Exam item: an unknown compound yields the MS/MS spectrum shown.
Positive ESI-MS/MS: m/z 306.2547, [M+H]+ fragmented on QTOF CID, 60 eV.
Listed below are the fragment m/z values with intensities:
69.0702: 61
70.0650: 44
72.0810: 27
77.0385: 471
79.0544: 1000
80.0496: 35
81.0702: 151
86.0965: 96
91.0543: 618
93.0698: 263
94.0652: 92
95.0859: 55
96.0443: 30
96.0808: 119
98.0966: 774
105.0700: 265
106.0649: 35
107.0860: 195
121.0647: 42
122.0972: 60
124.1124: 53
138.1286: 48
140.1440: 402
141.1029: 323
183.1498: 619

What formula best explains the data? C18H31N3O. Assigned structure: CCCN1CCC(CNC(=O)N2CC3CC=CCC3C2)CC1. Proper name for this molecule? N-[(1-propylpiperidin-4-yl)methyl]-2,3,3a,4,7,7a-hexahydro-1H-isoindole-2-carboxamide.
